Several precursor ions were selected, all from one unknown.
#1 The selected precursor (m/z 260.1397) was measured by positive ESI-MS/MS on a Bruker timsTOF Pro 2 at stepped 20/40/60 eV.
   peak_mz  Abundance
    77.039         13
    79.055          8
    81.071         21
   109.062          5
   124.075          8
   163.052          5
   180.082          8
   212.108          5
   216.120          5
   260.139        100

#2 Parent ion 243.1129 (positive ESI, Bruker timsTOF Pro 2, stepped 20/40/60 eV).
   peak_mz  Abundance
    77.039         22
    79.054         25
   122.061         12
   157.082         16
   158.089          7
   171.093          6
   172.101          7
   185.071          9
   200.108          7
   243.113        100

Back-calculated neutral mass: 259.1324 from 260.1397 as [M+H]+; 259.1322 from 243.1129 as [M+H-NH3]+.
{"formula": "C14H17N3O2", "fragments": "from the [M+H-NH3]+ precursor, 185.071 C11H9N2O+; 172.101 C11H12N2+; 171.093 C11H11N2+; 79.054 C6H7+; 77.039 C6H5+", "smiles": "Cc1cc(-c2noc(C3CC(N)C4CC34)n2)c(C)o1"}
